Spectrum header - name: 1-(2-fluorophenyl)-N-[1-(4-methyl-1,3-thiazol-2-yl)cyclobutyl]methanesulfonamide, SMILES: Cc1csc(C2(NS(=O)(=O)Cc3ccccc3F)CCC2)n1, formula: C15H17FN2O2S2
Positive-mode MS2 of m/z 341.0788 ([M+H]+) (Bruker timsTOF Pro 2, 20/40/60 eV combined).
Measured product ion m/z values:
109.045	18 (C7H6F+)
112.022	4
137.030	38
150.038	3
152.054	100
341.080	5 (C15H18FN2O2S2+)
